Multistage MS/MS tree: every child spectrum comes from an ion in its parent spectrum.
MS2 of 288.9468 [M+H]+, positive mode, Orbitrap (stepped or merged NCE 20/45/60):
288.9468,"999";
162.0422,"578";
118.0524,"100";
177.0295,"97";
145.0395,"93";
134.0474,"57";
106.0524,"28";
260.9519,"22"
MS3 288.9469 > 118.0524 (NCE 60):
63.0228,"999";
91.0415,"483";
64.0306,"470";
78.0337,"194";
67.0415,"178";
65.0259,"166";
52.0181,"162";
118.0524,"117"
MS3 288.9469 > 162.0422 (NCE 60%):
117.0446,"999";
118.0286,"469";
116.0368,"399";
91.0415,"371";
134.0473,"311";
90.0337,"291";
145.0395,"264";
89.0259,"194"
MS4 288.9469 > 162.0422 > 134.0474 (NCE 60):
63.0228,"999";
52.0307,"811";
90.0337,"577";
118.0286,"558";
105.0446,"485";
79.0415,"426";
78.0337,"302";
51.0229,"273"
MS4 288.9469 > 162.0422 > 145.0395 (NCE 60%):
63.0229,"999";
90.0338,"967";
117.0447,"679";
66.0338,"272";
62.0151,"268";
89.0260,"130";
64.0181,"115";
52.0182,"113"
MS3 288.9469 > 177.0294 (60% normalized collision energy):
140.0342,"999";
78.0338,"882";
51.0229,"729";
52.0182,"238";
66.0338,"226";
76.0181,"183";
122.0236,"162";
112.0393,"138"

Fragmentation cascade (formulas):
C8H6IN2O2+ -(CIO2)-> C7H6N2+
C8H6IN2O2+ -(I)-> C8H6N2O2+ -(CO)-> C7H6N2O+
C8H6IN2O2+ -(I)-> C8H6N2O2+ -(HO)-> C8H5N2O+
1. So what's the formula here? C8H5IN2O2
2. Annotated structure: c12ncc(C(=O)O)cc1[nH]cc2I
